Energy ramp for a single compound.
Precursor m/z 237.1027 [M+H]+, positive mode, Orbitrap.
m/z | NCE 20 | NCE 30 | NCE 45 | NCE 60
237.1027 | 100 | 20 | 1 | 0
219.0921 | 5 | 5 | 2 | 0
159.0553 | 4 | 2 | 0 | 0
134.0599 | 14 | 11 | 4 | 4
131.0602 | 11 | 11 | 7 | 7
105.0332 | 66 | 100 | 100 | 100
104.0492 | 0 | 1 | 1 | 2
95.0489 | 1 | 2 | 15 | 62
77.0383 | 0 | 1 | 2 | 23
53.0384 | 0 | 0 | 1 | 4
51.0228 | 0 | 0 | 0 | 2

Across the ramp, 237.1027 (C15H13N2O+) is the base peak at the low end and 105.0332 (C7H5O+) at the high end.
FRAGMENTS: 131.0602 C8H7N2+; 105.0332 C7H5O+; 77.0383 C6H5+
FORMULA: C15H12N2O
CLASS: Indoles
SMILES: O=C(Nc1ccc2[nH]ccc2c1)c1ccccc1
NAME: N-(1H-indol-5-yl)benzamide
